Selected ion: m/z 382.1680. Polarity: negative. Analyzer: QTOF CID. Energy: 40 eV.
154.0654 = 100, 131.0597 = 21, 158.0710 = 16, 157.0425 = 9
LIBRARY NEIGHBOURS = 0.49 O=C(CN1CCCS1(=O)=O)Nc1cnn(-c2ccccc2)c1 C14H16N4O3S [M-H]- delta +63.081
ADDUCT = [M-H]-
NEUTRAL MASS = 383.1746
CANDIDATE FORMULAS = C15H23ClFN9 (+1.0 ppm), C23H21N5O (+1.7 ppm), C19H27ClFN3O2 (-6.0 ppm), C17H26ClN5O3 (+7.5 ppm), C12H27ClFN9S (-7.8 ppm); 63 CHNOPSFCl formulas within 10 ppm
FORMULA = C23H21N5O
GROUPS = urea, benzene ring, pyridine, pyrazole
SMILES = CC(NC(=O)Nc1cnn(-c2ccccc2)c1)c1ccc(-c2ccncc2)cc1
NAME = 3-(1-phenyl-1H-pyrazol-4-yl)-1-{1-[4-(pyridin-4-yl)phenyl]ethyl}urea
